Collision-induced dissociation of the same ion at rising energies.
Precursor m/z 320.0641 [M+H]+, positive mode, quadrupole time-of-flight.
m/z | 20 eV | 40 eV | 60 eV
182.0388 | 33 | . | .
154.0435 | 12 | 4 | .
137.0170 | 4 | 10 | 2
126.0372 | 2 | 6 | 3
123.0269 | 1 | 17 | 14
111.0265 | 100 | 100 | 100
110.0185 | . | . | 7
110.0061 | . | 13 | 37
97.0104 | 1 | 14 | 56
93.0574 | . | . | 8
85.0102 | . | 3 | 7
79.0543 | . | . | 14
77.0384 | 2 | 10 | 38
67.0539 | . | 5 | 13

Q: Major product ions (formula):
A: 111.0265 C6H7S+; 97.0104 C5H5S+
Q: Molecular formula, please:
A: C13H13N5OS2
Q: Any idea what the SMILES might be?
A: O=C(Cn1nnc(-c2cccs2)n1)NCCc1cccs1
